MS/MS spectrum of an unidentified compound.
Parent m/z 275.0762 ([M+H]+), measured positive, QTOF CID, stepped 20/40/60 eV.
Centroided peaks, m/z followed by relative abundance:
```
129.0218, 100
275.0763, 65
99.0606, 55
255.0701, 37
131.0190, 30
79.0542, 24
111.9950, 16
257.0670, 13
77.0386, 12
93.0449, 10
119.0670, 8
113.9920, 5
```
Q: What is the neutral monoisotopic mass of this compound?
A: 274.0684
Q: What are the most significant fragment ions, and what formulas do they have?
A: 255.0701 C12H13ClFN2O+; 129.0218 C5H6ClN2+; 99.0606 C6H8F+
Q: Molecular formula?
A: C12H13ClF2N2O
Q: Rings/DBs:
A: 6
Q: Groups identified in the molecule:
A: amide; pyridine; aryl chloride
Q: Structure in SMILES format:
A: O=C(Nc1ncccc1Cl)C1CCC(F)(F)CC1
